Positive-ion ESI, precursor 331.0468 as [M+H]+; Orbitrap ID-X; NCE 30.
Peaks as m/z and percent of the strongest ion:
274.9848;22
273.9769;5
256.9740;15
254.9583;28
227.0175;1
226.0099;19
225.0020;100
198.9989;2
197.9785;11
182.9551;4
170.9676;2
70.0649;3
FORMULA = C13H19BrN2OS
RDBE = 5
SMILES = CC(C)(C)[S+]([O-])N1CCCC1c1cncc(Br)c1
